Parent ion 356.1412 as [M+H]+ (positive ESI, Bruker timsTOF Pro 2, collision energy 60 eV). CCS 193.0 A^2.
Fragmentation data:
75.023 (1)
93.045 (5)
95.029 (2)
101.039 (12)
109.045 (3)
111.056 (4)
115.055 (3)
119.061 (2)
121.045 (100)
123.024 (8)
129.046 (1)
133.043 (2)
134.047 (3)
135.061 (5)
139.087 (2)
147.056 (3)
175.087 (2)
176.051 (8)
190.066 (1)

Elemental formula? C19H18FN3O3. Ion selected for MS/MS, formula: C19H19FN3O3+. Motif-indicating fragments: 109.045 = fluorobenzyl. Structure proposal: CCn1cc(NC(=O)CCc2ncc(-c3ccc(F)cc3)o2)ccc1=O. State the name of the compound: N-(1-ethyl-6-oxo-1,6-dihydropyridin-3-yl)-3-[5-(4-fluorophenyl)-1,3-oxazol-2-yl]propanamide.
